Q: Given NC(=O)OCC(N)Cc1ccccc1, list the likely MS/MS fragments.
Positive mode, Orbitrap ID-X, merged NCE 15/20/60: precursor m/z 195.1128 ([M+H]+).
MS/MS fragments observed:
+++ (above 30% of base peak):
91.0541 [C7H7+]; 117.0698 [C9H9+]; 134.0964 [C9H12N+]
++ (5-30%):
115.0542 [C9H7+]; 195.1132 [C10H15N2O2+]
+ (below 5%):
178.0866 [C10H12NO2+]; 65.0385
